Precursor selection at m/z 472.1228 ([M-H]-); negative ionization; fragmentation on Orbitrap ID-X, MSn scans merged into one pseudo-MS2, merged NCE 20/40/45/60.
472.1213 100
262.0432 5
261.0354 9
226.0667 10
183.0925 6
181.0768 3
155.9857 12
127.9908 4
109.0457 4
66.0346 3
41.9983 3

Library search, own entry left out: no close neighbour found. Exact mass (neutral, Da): 473.1306. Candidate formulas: C19H25ClFN5O4S (+0.2 ppm), C19H22ClF6N3O2 (-0.8 ppm), C27H21ClFN3O2 (-1.2 ppm), C23H22F2N3O4P (-3.2 ppm), C13H30Cl2FN5O6S (+4.8 ppm); 165 CHNOPSFCl formulas within 5 ppm. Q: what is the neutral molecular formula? C27H21ClFN3O2. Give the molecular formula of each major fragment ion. 183.0925 C12H11N2-, 109.0457 C7H6F-, 66.0346 C4H4N-. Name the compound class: Benzenoids > Benzene and substituted derivatives > Anilides. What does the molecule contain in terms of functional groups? amide; benzene ring; aryl fluoride; aryl chloride. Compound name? Lixivaptan. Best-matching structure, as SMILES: Cc1ccc(F)cc1C(=O)Nc1ccc(C(=O)N2Cc3cccn3Cc3ccccc32)c(Cl)c1.
